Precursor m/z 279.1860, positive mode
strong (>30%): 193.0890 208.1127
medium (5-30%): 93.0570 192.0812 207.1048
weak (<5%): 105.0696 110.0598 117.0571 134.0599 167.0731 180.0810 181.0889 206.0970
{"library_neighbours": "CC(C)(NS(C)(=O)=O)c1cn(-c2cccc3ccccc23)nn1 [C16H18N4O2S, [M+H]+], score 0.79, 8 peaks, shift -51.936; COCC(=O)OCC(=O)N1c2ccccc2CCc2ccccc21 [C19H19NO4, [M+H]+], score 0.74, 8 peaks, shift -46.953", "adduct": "[M+H]+", "formula": "C19H22N2", "fragments": "208.1127 C15H14N+, 193.0890 C14H11N+, 192.0812 C14H10N+", "class": "Benzene and substituted derivatives / Styrenes", "groups": "tertiary amine, benzene ring, pyridine, pyrrolidine", "smiles": "Cc1ccc(C(=CCN2CCCC2)c2ccccn2)cc1", "name": "triprolidine", "instrument": "Orbitrap ID-X", "collision_energy": "60% (normalized)"}
